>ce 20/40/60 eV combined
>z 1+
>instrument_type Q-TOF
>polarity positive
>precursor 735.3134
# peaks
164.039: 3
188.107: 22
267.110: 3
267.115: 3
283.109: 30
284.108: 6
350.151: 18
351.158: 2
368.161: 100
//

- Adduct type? [2M+H]+
- Chemical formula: C20H21N3O4
- State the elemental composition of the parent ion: C40H43N6O8+
- Which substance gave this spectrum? 6-methyl-5-[({4-[(2-oxopyrrolidin-1-yl)methyl]phenyl}methyl)carbamoyl]pyridine-3-carboxylic acid
- Annotated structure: Cc1ncc(C(=O)O)cc1C(=O)NCc1ccc(CN2CCCC2=O)cc1
